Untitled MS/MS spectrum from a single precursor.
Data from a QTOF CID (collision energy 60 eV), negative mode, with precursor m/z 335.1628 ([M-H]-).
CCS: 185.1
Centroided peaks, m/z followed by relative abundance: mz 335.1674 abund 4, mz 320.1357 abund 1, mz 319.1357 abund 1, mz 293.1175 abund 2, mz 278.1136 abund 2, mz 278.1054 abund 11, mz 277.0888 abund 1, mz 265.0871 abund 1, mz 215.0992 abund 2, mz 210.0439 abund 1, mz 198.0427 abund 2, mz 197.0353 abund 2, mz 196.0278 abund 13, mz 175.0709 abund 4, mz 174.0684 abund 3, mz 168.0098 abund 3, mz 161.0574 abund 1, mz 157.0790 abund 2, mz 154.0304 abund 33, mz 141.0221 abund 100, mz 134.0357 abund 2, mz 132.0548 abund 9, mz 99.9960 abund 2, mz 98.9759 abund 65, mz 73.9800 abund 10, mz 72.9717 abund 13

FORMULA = C17H25ClN4O
SMILES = CC(C)N1C2CCC1CN(C(=O)c1[nH]nc(C3CC3)c1Cl)CC2
NAME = 3-(4-chloro-3-cyclopropyl-1H-pyrazole-5-carbonyl)-9-(propan-2-yl)-3,9-diazabicyclo[4.2.1]nonane
